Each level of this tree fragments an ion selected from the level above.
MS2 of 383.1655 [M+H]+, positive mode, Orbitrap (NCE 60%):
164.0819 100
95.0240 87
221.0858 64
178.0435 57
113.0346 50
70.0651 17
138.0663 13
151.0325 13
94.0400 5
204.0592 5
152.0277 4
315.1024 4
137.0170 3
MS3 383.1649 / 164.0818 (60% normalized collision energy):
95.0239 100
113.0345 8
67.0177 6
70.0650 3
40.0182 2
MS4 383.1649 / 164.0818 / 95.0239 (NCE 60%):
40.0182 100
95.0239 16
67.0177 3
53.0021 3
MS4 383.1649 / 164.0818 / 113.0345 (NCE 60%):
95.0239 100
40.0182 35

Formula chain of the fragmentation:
C19H23N6OS+, minus C11H13N3S gives C8H10N3O+, minus C4H7N gives C4H3N2O+
FORMULA	C19H22N6OS
SMILES	O=C(c1ccnn1C1CCCC1)N1CCN(c2ncnc3ccsc23)CC1
